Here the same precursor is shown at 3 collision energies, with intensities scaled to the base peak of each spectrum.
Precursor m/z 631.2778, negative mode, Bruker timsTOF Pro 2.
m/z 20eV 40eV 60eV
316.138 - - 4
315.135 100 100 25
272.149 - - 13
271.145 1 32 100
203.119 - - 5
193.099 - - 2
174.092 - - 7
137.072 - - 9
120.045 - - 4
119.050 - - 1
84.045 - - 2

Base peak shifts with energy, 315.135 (C17H19N2O4-) first, then 271.145 (C16H19N2O2-) at the top of the ramp.
Anyone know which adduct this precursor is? [2M-H]-. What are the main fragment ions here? 315.135 C17H19N2O4-, 271.145 C16H19N2O2-. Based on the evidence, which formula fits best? C17H20N2O4. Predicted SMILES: O=C(O)c1ccc(C(=O)NC2CCN(C(=O)C3CC3)CC2)cc1.
